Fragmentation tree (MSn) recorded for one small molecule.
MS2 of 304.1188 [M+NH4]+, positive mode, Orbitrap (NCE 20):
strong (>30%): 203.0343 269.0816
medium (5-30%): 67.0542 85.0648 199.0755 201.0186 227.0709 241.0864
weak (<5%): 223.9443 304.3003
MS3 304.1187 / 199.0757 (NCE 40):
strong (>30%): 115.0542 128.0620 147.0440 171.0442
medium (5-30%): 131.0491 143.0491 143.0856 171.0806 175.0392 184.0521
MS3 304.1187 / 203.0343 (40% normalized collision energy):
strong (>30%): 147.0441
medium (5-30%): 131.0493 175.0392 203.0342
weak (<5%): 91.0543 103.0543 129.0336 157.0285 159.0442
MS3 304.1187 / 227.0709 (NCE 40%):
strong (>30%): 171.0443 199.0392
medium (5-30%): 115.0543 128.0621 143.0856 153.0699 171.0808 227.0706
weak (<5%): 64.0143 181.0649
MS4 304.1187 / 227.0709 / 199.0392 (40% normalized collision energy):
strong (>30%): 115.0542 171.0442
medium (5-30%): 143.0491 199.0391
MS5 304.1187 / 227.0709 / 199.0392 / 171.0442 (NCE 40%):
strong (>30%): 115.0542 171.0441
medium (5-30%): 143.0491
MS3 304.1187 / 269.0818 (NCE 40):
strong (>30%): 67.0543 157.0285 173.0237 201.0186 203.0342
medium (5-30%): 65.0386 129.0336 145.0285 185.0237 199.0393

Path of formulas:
C16H18NO5+, minus C5H11NO gives C11H7O4+
C16H18NO5+, minus C2H7NO2 gives C14H11O3+, minus C2H4 gives C12H7O3+, minus CO gives C11H7O2+
C16H18NO5+, minus H5NO gives C16H13O4+
Which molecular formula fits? C16H14O5
What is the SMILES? c12occc1cc1ccc(=O)oc1c2OCC1OC1(C)C
Proper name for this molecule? Heraclenin
Taxonomic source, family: Apiaceae
